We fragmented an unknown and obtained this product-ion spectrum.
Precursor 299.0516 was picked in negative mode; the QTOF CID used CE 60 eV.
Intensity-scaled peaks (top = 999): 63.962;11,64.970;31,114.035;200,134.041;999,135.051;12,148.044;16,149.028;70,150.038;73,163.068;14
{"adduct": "[M-H]-", "formula": "C12H13FN2O4S", "smiles": "c1(F)cc(C)c(S(=O)(=O)N(C)C(C)C(=O)O)c(C#N)c1", "name": "2-(N-methyl-2-cyano-4-fluoro-6-methylbenzenesulfonamido)propanoic acid"}
